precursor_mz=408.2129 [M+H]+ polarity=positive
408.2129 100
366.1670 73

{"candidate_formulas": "C19H35FNO3PS (-0.8 ppm), C15H32F3N3O4S (-2.3 ppm), C21H25N7O2 (-3.3 ppm); 42 CHNOPSFCl formulas within 5 ppm", "formula": "C21H25N7O2", "fragments": "366.1670 C18H20N7O2+", "smiles": "Cc1nnc2ccc(N3CC4CN(C(=O)c5ccc(OC(C)C)nc5)CC4C3)nn12", "instrument": "Orbitrap ID-X", "collision_energy": "20% (normalized)"}
